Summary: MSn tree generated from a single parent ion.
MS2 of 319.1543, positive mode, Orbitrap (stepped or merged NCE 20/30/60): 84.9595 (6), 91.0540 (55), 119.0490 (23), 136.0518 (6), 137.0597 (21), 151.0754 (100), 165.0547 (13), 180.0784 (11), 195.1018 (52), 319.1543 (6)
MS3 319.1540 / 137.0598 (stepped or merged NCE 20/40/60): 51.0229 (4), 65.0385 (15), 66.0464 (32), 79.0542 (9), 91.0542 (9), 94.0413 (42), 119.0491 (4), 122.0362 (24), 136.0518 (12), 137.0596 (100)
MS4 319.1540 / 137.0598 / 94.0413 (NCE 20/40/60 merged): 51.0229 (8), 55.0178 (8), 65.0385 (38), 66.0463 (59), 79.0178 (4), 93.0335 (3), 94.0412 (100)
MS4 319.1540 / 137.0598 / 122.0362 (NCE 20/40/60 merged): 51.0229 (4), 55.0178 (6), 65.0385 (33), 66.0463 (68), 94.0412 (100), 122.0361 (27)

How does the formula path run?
C18H23O5+, minus C10H14O3 gives C8H9O2+, minus C2H3O gives C6H6O+
C18H23O5+, minus C10H14O3 gives C8H9O2+, minus CH3 gives C7H6O2+
Adduct	[M+H]+
Formula	C18H22O5
Name	Erianin
Smiles	COc1ccc(CCc2cc(OC)c(OC)c(OC)c2)cc1O
Main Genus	Dendrobium
